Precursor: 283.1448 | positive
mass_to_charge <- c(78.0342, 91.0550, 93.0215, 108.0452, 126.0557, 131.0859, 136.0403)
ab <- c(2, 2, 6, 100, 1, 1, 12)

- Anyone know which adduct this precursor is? [M+H]+
- Possible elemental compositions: C9H20ClFN6O (+1.4 ppm), C8H20FN6O2P (+2.1 ppm), C17H18N2O2 (+2.5 ppm), C12H19ClN6 (+5.5 ppm), C12H24FO4P (-7.4 ppm); 22 CHNOPSFCl formulas within 10 ppm
- What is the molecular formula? C17H18N2O2
- Annotate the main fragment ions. 136.0403 C7H6NO2+, 108.0452 C6H6NO+, 93.0215 C5H3NO+
- Degrees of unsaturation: 10
- Output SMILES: C(=O)(c1ccc(OC)cn1)N1CCC(c2ccccc2)C1
- Proposed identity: 5-methoxy-2-(3-phenylpyrrolidine-1-carbonyl)pyridine
- Instrument: Bruker timsTOF Pro 2
- Collision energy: 40 eV
- Collision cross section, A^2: 167.0
